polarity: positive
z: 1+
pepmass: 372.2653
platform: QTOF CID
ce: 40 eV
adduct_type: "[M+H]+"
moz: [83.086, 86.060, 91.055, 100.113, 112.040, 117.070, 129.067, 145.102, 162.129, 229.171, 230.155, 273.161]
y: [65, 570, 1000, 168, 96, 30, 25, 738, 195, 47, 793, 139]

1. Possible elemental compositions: C13H35FN7O2P (+1.7 ppm), C22H33N3O2 (+2.0 ppm), C11H33N9O5 (-6.6 ppm), C20H32F3N3 (+8.6 ppm); 23 CHNOPSFCl formulas within 10 ppm
2. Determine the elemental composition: C22H33N3O2
3. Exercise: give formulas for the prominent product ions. 230.155 C15H20NO+; 145.102 C11H13+; 91.055 C7H7+
4. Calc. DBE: 8
5. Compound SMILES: O=C(CCCNC(=O)NC1CCCCC1)NCC1(c2ccccc2)CCC1
